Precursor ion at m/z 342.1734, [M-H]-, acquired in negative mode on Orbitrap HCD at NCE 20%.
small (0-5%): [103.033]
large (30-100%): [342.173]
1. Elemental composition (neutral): C18H22FN5O
2. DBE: 10
